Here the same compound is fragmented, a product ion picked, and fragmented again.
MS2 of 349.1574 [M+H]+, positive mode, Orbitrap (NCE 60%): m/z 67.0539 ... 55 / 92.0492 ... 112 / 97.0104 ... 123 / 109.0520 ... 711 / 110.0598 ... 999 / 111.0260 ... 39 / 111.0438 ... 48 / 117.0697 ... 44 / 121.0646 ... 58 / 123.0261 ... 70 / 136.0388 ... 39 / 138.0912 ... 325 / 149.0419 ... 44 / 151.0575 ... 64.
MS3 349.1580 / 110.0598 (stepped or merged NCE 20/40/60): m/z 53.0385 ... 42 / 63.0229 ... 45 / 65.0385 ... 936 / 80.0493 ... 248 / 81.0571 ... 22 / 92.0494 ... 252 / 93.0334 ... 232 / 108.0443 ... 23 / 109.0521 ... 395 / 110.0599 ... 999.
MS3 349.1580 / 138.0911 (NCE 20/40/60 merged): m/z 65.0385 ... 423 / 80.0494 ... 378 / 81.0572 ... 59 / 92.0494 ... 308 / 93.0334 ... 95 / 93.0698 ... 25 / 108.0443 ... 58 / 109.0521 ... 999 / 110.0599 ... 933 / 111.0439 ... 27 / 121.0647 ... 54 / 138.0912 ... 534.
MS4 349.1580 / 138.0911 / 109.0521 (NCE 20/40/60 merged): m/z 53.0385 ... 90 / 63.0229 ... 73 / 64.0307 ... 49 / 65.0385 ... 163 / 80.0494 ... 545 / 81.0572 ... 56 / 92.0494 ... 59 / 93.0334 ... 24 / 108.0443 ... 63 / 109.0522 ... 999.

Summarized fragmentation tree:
C18H25N2O3S+, minus C12H17NO2S gives C6H8NO+
C18H25N2O3S+, minus C10H13NO2S gives C8H12NO+, minus C2H5 gives C6H7NO+
1. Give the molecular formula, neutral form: C18H24N2O3S
2. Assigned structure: CCOc1ccccc1NC(=O)NCCC(CCO)c1cccs1
